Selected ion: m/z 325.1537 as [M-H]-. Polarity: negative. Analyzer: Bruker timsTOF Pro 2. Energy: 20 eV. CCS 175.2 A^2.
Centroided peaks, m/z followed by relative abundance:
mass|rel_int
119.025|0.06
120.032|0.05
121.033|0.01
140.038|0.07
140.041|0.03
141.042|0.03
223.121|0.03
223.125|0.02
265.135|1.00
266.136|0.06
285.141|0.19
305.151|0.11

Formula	C17H21F3N2O
Fragments	285.141 C17H18FN2O-, 265.135 C17H17N2O-, 140.041 C6H5FN2O-
Smiles	Cc1ccccc1C1(CNC(=O)C2CNCC2C(F)(F)F)CC1
